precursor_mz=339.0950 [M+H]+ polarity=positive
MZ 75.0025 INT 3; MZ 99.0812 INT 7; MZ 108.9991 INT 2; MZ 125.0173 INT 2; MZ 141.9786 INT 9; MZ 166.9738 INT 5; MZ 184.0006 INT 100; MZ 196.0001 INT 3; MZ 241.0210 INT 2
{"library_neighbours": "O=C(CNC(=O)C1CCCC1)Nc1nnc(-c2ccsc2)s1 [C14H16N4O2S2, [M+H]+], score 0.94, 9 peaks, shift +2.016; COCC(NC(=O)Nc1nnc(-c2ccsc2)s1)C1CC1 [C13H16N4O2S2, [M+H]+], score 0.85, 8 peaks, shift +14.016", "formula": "C14H18N4O2S2", "smiles": "CC(C)(C)CC(=O)NCC(=O)Nc1nnc(-c2ccsc2)s1", "instrument": "Bruker timsTOF Pro 2", "collision_energy": "40 eV", "ccs": "183.4"}
